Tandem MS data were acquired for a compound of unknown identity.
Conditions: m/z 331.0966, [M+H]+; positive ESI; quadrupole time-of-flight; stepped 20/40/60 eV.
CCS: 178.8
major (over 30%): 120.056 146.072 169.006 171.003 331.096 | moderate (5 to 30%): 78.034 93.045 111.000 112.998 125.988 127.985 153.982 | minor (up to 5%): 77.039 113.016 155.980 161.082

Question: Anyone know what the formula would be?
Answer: C16H15ClN4O2
Question: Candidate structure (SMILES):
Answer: COc1ccc(Cl)cc1C(=O)NC(C)c1nnc2ccccn12
